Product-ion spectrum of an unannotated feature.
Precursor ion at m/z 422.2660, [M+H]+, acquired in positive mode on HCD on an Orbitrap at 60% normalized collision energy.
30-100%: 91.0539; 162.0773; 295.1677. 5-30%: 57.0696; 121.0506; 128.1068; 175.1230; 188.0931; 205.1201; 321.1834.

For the [M+H]+ case the neutral comes to 422.2660 - 1.0073 = 421.2587 Da.
Mass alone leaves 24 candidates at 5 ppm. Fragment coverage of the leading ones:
C23H31N7O -0.7 ppm, 100%
C25H34F3NO -1.2 ppm, 59%
C20H32FN7O2 -3.4 ppm, 100%
C22H35F4NO2 -4.0 ppm, 59%
C21H36N5O2P -4.6 ppm, 100%
Equal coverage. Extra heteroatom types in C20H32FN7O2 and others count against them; C23H31N7O stands (-0.7 ppm, RDBE 12).
Subformula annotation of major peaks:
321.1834 C18H21N6+, loss of C5H11NO
295.1677 C16H19N6+, loss of C7H13NO
188.0931 C9H10N5+, loss of C14H22N2O
162.0773 C7H8N5+, loss of C16H24N2O
128.1068 C7H14NO+, loss of C16H18N6
91.0539 C7H7+, loss of C16H25N7O; benzyl/tropylium
57.0696 C4H9+, loss of C19H23N7O; butyl cation
Fragment-to-structure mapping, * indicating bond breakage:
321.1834 *CCn1ncc2c(N3CCN(Cc4ccccc4)CC3)ncnc21
295.1677 *n1ncc2c(N3CCN(Cc4ccccc4)CC3)ncnc21
162.0773 *NCCn1ncc2c(*)ncnc21
128.1068 *CCNC(=O)CC(C)C
Hence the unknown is CC(C)CC(=O)NCCn1ncc2c(N3CCN(Cc4ccccc4)CC3)ncnc21, corresponding to C23H31N7O.
